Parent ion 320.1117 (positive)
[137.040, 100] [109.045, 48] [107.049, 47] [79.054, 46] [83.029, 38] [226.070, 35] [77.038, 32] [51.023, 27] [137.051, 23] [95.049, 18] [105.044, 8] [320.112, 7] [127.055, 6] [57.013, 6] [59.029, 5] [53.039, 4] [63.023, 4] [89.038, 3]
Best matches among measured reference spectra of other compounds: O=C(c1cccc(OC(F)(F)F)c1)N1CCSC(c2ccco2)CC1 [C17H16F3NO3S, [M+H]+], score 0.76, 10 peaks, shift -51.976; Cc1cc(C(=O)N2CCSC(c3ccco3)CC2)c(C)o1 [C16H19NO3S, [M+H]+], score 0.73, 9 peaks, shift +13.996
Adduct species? [M+H]+
Top-ranked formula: C17H18FNO2S
Which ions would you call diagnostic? 109.045 = fluorobenzyl; 77.038 = phenyl
Substructure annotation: amide, thioether, benzene ring, furan, aryl fluoride
Tentative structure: c1(C(=O)N2CCSC(c3ccco3)CC2)ccc(C)c(F)c1
Instrument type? Orbitrap ID-X, MSn scans merged into one pseudo-MS2
Collision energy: NCE 15/20/40/60 merged
